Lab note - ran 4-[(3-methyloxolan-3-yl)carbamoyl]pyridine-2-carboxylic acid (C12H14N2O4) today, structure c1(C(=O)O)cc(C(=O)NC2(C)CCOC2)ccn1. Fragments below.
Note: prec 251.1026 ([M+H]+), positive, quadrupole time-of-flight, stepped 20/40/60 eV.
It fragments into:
30-100%: [205.098 233.093 251.103]
5-30%: [84.058 78.035 223.108 121.040 83.050]
0-5%: [207.113 139.051 69.034]
